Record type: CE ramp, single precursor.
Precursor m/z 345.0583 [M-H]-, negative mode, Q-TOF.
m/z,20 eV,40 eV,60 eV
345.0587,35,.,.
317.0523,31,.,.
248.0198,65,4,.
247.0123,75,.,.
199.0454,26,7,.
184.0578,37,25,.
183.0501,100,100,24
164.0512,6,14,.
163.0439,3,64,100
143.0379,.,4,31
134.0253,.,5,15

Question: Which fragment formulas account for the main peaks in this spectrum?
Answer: 248.0198 C9H8F2NO3S-; 184.0578 C9H8F2NO-
Question: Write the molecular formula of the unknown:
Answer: C11H12F2N6O3S
Question: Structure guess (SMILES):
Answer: Cn1nnc(NS(=O)(=O)c2ccc(NC(=O)C(C)(F)F)cc2)n1
